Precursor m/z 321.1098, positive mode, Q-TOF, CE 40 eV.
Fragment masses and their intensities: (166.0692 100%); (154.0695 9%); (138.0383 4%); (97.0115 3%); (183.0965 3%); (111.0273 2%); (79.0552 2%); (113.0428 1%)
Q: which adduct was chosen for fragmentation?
[M+H]+
Give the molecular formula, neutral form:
C16H20N2OS2
Annotation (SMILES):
C1CCCc2nc(CCNC(=O)CCc3ccsc3)sc21
